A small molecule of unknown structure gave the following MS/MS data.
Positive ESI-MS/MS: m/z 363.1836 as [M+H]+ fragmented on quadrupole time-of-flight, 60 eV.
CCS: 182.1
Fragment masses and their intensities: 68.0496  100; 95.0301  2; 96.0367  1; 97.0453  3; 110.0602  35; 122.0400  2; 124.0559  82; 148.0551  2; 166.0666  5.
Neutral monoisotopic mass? 362.1754
Composition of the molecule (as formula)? C18H23FN4O3
Can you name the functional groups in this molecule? amide, tertiary amine, benzene ring, aryl fluoride
Predicted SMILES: Cc1noc(C)c1CN(C)CC(=O)N(CCC(N)=O)c1ccc(F)cc1
Name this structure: 3-(2-{[(3,5-dimethyl-1,2-oxazol-4-yl)methyl](methyl)amino}-N-(4-fluorophenyl)acetamido)propanamide
